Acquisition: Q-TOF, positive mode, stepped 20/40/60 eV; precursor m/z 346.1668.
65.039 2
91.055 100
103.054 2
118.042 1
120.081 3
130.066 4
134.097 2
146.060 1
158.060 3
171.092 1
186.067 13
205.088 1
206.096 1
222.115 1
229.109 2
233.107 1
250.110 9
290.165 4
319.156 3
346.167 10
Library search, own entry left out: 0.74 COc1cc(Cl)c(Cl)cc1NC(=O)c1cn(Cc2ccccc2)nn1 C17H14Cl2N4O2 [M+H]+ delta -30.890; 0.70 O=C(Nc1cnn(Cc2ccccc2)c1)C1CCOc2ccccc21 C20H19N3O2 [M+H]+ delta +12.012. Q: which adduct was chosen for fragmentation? [M+H]+. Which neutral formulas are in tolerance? C20H19N5O (+1.6 ppm), C15H19F4N5 (+5.4 ppm), C9H21F2N7O5 (+6.7 ppm); 48 CHNOPSFCl formulas within 10 ppm. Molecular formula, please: C20H19N5O. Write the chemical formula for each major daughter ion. 250.110 C14H12N5+; 186.067 C10H8N3O+; 91.055 C7H7+. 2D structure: CC(C)(C#N)c1ccc(NC(=O)c2cn(Cc3ccccc3)nn2)cc1. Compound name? 1-benzyl-N-[4-(1-cyano-1-methylethyl)phenyl]-1H-1,2,3-triazole-4-carboxamide.
